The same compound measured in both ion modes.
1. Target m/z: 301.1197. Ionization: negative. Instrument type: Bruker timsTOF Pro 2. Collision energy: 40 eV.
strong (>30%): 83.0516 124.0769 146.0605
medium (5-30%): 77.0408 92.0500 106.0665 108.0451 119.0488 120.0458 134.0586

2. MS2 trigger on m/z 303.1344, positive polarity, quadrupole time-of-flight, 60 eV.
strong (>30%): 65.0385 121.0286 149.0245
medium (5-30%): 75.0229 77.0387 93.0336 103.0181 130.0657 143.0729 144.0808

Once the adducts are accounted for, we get 302.1270 from 301.1197 as [M-H]-, 302.1271 from 303.1344 as [M+H]+.
{"formula": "C16H18N2O4", "fragments": "from the [M-H]- precursor, 146.0605 C9H8NO-; 124.0769 C7H10NO-; 120.0458 C7H6NO-; 108.0451 C6H6NO-; 106.0665 C7H8N-", "smiles": "c1(C(=O)NCCCc2c(C)noc2C)cccc(C(=O)O)c1"}
